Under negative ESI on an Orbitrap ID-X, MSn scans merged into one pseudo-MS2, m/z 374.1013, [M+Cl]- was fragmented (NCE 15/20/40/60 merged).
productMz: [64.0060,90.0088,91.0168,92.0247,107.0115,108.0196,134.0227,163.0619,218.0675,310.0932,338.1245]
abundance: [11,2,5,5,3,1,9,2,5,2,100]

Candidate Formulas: C12H18ClN9O (-1.1 ppm), C11H22ClN5O5 (+2.8 ppm), C17H17N5O3 (-3.7 ppm), C14H27Cl2N3S (+4.8 ppm); 26 CHNOPSFCl formulas within 5 ppm
Formula: C17H17N5O3
Neutral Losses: ClH (hydrogen chloride) to 338.1245
Smiles: CCOc1nccn2c(CNC(=O)c3ccc(C(C)=O)cc3)nnc12
